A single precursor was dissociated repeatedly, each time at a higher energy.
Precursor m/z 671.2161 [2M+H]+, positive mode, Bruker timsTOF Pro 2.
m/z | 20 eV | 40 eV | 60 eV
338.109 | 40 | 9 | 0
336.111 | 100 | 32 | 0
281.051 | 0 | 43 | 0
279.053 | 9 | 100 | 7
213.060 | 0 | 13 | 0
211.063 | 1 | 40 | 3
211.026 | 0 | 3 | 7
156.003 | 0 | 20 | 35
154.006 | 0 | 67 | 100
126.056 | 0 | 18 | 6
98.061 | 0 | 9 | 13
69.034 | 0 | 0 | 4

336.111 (C16H19ClN3O3+) is most intense at low collision energy but is overtaken by 154.006 (C7H5ClNO+) at high collision energy.
Question: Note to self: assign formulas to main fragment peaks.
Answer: 336.111 C16H19ClN3O3+, 279.053 C13H12ClN2O3+, 211.063 C10H12ClN2O+, 154.006 C7H5ClNO+, 126.056 C6H8NO2+, 98.061 C5H8NO+
Question: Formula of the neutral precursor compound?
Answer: C16H18ClN3O3
Question: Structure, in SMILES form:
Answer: O=C(CNC(=O)C1CC1)Nc1ccc(C(=O)NC2CC2)c(Cl)c1
